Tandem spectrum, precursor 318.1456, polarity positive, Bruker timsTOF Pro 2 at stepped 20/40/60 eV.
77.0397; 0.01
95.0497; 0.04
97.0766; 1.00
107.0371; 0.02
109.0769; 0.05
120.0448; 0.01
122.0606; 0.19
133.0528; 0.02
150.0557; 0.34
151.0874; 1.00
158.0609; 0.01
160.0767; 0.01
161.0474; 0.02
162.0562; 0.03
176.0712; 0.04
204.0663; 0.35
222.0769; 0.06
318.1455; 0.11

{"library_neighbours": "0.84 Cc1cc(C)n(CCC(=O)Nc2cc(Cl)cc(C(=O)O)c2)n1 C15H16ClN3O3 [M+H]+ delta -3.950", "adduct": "[M+H]+", "candidate_formulas": "C9H19N9O2S (+0.3 ppm), C8H21ClFN7O3 (+1.5 ppm), C16H19N3O4 (+2.4 ppm), C9H16FN9O3 (+7.3 ppm); 41 CHNOPSFCl formulas within 10 ppm", "formula": "C16H19N3O4", "fragments": "222.0769 C11H12NO4+; 204.0663 C11H10NO3+; 151.0874 C8H11N2O+; 150.0557 C8H8NO2+; 122.0606 C7H8NO+; 109.0769 C6H9N2+; 97.0766 C5H9N2+; 95.0497 C6H7O+", "smiles": "COc1ccc(NC(=O)CCn2nc(C)cc2C)c(C(=O)O)c1"}
